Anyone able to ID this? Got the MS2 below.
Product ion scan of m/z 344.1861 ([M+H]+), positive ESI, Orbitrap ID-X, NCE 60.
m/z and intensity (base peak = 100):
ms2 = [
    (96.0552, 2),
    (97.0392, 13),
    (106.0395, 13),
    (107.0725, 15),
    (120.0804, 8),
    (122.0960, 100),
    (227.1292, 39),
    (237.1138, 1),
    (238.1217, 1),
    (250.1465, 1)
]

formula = C21H21N5
smiles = Cc1ccc(Nc2c(-c3ccc(N(C)C)cc3)nc3ncccn23)cc1
